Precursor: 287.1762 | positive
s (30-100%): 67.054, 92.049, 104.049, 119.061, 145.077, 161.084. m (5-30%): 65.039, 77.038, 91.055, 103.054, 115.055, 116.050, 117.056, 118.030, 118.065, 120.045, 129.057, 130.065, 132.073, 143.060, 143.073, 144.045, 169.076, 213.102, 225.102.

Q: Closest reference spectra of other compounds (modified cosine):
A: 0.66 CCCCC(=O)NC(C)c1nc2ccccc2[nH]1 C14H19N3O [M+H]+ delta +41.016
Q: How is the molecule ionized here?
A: [M+H]+
Q: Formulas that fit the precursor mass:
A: C9H24ClFN6O (+1.8 ppm), C17H22N2O2 (+2.8 ppm), C7H20F2N8O2 (+4.2 ppm), C12H23ClN6 (+5.8 ppm); 17 CHNOPSFCl formulas within 10 ppm
Q: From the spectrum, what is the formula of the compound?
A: C17H22N2O2
Q: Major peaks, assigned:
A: 161.084 C10H11NO+, 145.077 C9H9N2+, 92.049 C6H6N+, 67.054 C5H7+, 65.039 C5H5+
Q: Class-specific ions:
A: 77.038 = phenyl
Q: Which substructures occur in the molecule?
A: methoxy; aniline nitrogen; benzene ring
Q: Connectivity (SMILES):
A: COCC(Nc1cccc(-c2nc(C)c(C)o2)c1)C1CC1
Q: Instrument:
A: Bruker timsTOF Pro 2
Q: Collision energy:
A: 60 eV
Q: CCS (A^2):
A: 173.2
